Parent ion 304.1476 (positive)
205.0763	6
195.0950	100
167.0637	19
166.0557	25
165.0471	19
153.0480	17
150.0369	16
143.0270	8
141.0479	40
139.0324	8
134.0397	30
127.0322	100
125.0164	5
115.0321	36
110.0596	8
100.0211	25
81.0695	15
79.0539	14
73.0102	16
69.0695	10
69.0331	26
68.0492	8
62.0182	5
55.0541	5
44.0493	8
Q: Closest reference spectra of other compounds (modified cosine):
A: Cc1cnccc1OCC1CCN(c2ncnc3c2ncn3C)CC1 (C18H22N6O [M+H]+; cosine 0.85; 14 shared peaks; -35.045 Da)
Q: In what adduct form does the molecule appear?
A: [M+H]+
Q: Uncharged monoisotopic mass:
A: 303.1405
Q: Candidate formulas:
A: C15H23ClFNO2 (+0.6 ppm), C16H21N3OS (-0.7 ppm), C12H24ClF2NO3 (-3.1 ppm), C11H21F4N3S (+3.6 ppm), C13H22FN3O2S (-4.5 ppm); 14 CHNOPSFCl formulas within 5 ppm
Q: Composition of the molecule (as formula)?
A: C16H21N3OS
Q: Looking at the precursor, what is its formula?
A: C16H22N3OS+
Q: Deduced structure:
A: Cc1cnc(N2CCC(COc3ncccc3C)CC2)s1
Q: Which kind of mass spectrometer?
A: Orbitrap ID-X
Q: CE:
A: NCE 60%
